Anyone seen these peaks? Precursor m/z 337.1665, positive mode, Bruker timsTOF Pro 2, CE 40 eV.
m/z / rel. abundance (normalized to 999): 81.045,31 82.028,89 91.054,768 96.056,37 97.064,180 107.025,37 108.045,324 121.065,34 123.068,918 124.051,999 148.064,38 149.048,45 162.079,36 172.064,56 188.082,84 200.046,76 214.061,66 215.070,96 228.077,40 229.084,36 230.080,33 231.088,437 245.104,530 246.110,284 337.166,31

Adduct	[M+H]+
Formula	C19H20N4O2
Smiles	COc1ccc(N(Cc2ccccc2)C(=O)c2cnn(C)c2N)cc1
Name	5-amino-N-benzyl-N-(4-methoxyphenyl)-1-methyl-1H-pyrazole-4-carboxamide
